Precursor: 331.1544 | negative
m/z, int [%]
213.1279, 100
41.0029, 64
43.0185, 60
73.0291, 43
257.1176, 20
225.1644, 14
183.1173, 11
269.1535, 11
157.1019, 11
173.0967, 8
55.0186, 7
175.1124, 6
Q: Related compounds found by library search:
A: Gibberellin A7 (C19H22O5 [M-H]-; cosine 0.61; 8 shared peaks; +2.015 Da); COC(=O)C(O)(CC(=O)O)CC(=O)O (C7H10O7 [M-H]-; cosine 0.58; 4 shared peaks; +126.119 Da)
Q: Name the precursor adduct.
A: [M-H]-
Q: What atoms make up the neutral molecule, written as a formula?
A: C19H24O5
Q: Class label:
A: Diterpenoids
Q: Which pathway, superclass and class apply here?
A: Terpenoids / Diterpenoids / Gibberellins
Q: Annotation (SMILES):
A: C=C1CC23CC1CCC2C12CCC(O)C(C)(C(=O)O1)C2C3C(=O)O
Q: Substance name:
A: Gibberellin A4
Q: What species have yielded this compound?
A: Pisum sativum, Pinus sylvestris, Pinus attenuata and 19 more
Q: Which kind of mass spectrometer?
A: Orbitrap ID-X
Q: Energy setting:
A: NCE 60
